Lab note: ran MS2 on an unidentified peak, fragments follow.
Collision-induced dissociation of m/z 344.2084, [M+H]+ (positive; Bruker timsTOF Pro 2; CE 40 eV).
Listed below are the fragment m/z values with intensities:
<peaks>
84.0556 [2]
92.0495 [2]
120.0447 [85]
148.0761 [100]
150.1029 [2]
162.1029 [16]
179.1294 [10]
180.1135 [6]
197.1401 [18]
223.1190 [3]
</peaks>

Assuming [M+H]+, subtracting the adduct gives 344.2084 - 1.0073 = 343.2011 Da for the neutral.
Mass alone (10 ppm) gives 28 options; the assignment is C18H25N5O2, error +0.9 ppm, RDBE 9.
Here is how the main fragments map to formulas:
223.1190 C10H15N4O2+, loss of C8H11N
197.1401 C9H17N4O+, loss of C9H9NO
180.1135 C9H14N3O+, loss of C9H12N2O
179.1294 C9H15N4+, loss of C9H11NO2
162.1029 C9H12N3+, loss of C9H14N2O2
148.0761 C9H10NO+, loss of C9H16N4O
120.0447 C7H6NO+, loss of C11H20N4O
Result: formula C18H25N5O2, SMILES Cn1cnnc1C1CC(O)C(CNC(=O)c2cc[nH]c2C2CCC2)C1
